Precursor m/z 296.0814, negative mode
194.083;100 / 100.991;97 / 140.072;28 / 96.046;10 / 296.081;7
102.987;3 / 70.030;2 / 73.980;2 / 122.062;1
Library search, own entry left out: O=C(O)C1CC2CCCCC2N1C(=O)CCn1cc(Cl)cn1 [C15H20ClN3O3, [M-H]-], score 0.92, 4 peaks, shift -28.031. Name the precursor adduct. [M-H]-. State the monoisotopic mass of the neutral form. 297.0880. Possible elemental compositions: C12H8FN9 (0.0 ppm), C13H16ClN3O3 (+2.2 ppm), C9H17F2N5S2 (-2.2 ppm), C9H14F3N5OS (+5.3 ppm), C8H16ClF4N3O2 (+6.6 ppm); 37 CHNOPSFCl formulas within 10 ppm. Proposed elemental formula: C13H16ClN3O3. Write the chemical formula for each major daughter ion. 194.083 C10H12NO3-, 140.072 C7H10NO2-, 100.991 C3H2ClN2-, 96.046 C5H6NO-. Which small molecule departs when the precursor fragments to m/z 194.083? C3H3ClN2. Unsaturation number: 7. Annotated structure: O=C(O)C1CC2CCC1N2C(=O)CCn1cc(Cl)cn1. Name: 7-[3-(4-chloro-1H-pyrazol-1-yl)propanoyl]-7-azabicyclo[2.2.1]heptane-2-carboxylic acid. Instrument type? Bruker timsTOF Pro 2. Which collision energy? 20/40/60 eV combined. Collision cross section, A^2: 166.4.
